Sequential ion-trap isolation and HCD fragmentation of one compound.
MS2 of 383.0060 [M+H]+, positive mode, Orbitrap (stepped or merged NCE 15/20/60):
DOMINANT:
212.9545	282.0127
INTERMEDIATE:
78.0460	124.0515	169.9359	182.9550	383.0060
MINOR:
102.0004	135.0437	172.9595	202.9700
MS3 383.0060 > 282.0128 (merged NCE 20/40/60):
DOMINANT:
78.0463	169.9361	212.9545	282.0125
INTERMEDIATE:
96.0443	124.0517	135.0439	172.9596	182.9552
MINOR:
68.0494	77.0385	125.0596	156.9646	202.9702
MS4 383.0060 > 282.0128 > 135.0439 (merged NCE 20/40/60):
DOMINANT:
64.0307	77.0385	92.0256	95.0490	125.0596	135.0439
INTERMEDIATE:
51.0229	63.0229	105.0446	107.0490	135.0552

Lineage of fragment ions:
C15H16BrN2O3S+ -(C3H3NOS)-> C12H13BrNO2+ -(C4H6BrN)-> C8H7O2+
Formula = C15H15BrN2O3S
Smiles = c1cc(OC)cc(C(=O)N2CCC(Oc3nccs3)C2)c1Br
